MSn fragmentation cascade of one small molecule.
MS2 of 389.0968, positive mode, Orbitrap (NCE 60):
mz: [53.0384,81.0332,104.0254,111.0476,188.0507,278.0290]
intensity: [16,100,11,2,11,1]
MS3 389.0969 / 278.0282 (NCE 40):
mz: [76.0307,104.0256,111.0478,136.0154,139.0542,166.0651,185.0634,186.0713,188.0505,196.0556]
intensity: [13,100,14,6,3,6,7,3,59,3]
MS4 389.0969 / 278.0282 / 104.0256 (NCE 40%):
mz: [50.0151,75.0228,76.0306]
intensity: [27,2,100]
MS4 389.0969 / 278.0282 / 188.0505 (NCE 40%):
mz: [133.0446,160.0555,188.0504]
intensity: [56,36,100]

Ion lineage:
C19H18FN2O4S+, minus C6H9NO gives C13H9FNO3S+, minus C6H5FNO2S gives C7H4O+
Q: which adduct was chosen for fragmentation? [M+H]+
Formula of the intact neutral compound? C19H17FN2O4S
Can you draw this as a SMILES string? c1ccc(F)c(NS(=O)(=O)c2cccc(C(=O)N(C)Cc3ccco3)c2)c1
